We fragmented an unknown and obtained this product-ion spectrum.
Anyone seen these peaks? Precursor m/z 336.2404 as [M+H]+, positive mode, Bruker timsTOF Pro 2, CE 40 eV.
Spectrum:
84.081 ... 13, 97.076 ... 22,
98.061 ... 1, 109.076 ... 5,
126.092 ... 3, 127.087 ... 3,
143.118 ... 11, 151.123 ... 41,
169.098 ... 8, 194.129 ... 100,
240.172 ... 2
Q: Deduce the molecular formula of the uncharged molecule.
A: C17H29N5O2
Q: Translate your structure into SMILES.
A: CC(=O)NC1CCCN(C(=O)NCC(C)Cn2nc(C)cc2C)C1
